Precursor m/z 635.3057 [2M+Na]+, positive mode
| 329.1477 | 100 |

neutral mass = 306.1580
formula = C16H22N2O4
fragments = 329.1477 C16H22N2NaO4+
rdbe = 7
instrument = Bruker timsTOF Pro 2
collision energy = stepped 20/40/60 eV
ccs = 252.8
